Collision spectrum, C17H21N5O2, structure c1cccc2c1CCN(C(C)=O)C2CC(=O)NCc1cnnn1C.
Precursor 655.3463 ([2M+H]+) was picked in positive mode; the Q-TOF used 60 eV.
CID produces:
m/z | 174.092 | 132.080 | 175.100 | 68.052
Relative | 100 | 96 | 7 | 5
annotation | C11H12NO+ | C9H10N+ | - | -
